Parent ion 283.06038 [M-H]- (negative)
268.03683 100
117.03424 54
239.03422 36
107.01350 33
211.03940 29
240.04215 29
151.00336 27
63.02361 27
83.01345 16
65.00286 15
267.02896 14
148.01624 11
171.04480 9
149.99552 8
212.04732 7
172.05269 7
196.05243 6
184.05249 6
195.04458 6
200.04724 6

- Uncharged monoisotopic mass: 284.0685
- Molecular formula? C16H12O5
- Main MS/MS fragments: 268.03683 C15H8O5-, 267.02896 C15H7O5-, 240.04215 C14H8O4-, 239.03422 C14H7O4-, 151.00336 C7H3O4-, 148.01624 C8H4O3-, 117.03424 C8H5O-, 63.02361 C5H3-
- Neutral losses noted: CH3 (a methyl radical) to 268.03683
- Any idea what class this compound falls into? Flavonoids / O-methylated flavonoids
- Compound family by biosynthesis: Shikimates and Phenylpropanoids / Flavonoids / Flavones
- Compound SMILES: COc1cc(O)c2c(=O)cc(-c3ccc(O)cc3)oc2c1
- What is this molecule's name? Genkwanin
- Organisms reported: Salvia rosmarinus, Daphne genkwa, Salvia yosgadensis, among others
- MS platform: Orbitrap ID-X
- Energy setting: NCE 60
